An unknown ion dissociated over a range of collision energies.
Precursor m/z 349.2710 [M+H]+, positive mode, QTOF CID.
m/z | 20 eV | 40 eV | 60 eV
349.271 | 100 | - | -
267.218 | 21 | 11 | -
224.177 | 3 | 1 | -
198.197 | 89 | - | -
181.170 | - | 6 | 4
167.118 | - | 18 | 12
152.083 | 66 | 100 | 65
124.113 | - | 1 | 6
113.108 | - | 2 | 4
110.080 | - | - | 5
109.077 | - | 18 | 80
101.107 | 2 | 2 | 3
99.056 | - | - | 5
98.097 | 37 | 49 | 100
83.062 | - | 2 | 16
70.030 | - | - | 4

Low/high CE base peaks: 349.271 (C18H33N6O+) / 98.097 (C6H12N+).
Q: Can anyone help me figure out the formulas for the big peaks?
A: 267.218 C14H27N4O+, 198.197 C11H24N3+, 167.118 C9H15N2O+, 152.083 C7H10N3O+, 109.077 C6H9N2+, 98.097 C6H12N+, 83.062 C4H7N2+
Q: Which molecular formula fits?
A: C18H32N6O
Q: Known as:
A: N-[2-(4-methyl-1H-pyrazol-1-yl)ethyl]-4-[(4-methylpiperazin-1-yl)methyl]piperidine-1-carboxamide
Q: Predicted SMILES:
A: Cc1cnn(CCNC(=O)N2CCC(CN3CCN(C)CC3)CC2)c1
